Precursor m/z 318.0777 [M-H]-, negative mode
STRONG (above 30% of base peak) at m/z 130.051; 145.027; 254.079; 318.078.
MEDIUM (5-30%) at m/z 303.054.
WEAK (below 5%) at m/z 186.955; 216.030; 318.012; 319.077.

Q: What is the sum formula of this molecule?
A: C14H16F3NO2S
Q: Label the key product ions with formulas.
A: 303.054 C13H12F3NO2S-, 254.079 C13H11F3NO-, 145.027 C7H4F3-
Q: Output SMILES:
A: CS(=O)C1(CNC(=O)c2cccc(C(F)(F)F)c2)CCC1
Q: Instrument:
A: Bruker timsTOF Pro 2
Q: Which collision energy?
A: 20/40/60 eV combined
Q: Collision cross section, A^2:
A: 180.6
